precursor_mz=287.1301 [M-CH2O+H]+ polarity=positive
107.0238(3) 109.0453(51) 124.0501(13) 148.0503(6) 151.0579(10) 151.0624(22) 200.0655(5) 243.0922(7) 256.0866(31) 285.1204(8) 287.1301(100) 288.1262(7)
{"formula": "C16H17FN4O2", "fragments": "256.0866 C14H11FN3O+, 151.0624 C6H7N4O+, 148.0503 C7H6N3O+, 109.0453 C7H6F+", "diagnostic_ions": "109.0453 = fluorobenzyl", "smiles": "c1nc(NC(C)C(OC)c2ccccc2F)c2c(C)noc2n1", "name": "N-[1-(2-fluorophenyl)-1-methoxypropan-2-yl]-3-methyl-[1,2]oxazolo[5,4-d]pyrimidin-4-amine", "instrument": "Bruker timsTOF Pro 2", "collision_energy": "20 eV", "ccs": "160.6"}
